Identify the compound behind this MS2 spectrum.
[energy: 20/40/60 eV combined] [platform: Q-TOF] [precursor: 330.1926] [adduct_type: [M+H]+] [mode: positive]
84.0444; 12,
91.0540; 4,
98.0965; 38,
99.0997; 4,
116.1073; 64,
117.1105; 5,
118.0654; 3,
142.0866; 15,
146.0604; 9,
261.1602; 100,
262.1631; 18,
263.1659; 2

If [M+H]+ is correct, the neutral compound is 330.1926 - 1.0073 = 329.1853 Da.
Even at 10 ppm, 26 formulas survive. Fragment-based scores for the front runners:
C17H23N5O2 +0.5 ppm, 97%
C16H27NO6 +4.5 ppm, 91%
C15H22F3N5 +7.9 ppm, 91%
Highest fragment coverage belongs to C17H23N5O2, which deviates by +0.5 ppm and has RDBE 9.
Can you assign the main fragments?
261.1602 C15H21N2O2+, loss of C2H3N3
146.0604 C9H8NO+, loss of C8H16N4O
142.0866 C7H12NO2+, loss of C10H12N4
116.1073 C6H14NO+, loss of C11H10N4O
98.0965 C6H12N+, loss of C11H12N4O2
91.0540 C7H7+, loss of C10H17N5O2; benzyl/tropylium
84.0444 C4H6NO+, loss of C13H18N4O
Q: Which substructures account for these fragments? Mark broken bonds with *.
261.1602 *Cc1ccc(CNC(=O)N2CC(C)OC(C)C2)cc1
146.0604 *Cc1ccc(CNC(*)=O)cc1
142.0866 *C(=O)N1CC(C)OC(C)C1
116.1073 *N1CC(C)OC(C)C1
These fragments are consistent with 2,6-dimethyl-N-({4-[(1H-1,2,4-triazol-1-yl)methyl]phenyl}methyl)morpholine-4-carboxamide, C17H23N5O2 (CC1CN(C(=O)NCc2ccc(Cn3cncn3)cc2)CC(C)O1).
